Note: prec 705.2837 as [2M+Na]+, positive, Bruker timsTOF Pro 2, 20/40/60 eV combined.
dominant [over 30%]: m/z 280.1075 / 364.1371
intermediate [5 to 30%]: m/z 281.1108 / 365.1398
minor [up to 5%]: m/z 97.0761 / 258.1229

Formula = C17H19N5O3
Smiles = Cc1noc(C2CN(C(=O)COc3ccccc3C#N)CCN2C)n1
